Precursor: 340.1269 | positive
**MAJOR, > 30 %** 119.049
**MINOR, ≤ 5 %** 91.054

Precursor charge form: [M+H]+
Neutral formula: C16H16F3N3O2
Interpreted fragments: 119.049 C8H7O+
Loss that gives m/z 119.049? C8H10F3N3O
Annotated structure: FC(F)(F)c1nnc(C2CCCN(C(=O)c3ccccc3C)C2)o1
Which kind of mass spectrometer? Orbitrap ID-X
Which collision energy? 30% (normalized)
